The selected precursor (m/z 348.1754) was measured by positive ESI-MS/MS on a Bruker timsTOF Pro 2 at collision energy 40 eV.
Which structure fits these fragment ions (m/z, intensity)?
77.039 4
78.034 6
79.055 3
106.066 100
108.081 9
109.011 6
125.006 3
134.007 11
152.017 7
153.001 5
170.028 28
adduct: [M+H]+
formula: C18H25N3O2S
smiles: CC(NCc1ccccc1S(=O)(=O)NC(C)(C)C)c1cccnc1
